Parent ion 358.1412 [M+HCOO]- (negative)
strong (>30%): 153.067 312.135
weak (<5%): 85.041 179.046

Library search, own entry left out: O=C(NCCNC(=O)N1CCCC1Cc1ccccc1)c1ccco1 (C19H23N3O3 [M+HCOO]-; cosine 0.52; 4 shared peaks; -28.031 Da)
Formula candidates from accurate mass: C17H19N3O3 (+1.1 ppm), C12H22F3N3OS (-1.8 ppm), C10H16FN9O2 (+6.1 ppm); 35 CHNOPSFCl formulas within 10 ppm
Write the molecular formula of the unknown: C17H19N3O3
Tentative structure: O=C(NCCNC(=O)c1ccco1)NC1CCc2ccccc21
Annotated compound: N-(2-{[(2,3-dihydro-1H-inden-1-yl)carbamoyl]amino}ethyl)furan-2-carboxamide
MS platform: Bruker timsTOF Pro 2
Energy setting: 20 eV
CCS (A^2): 188.8
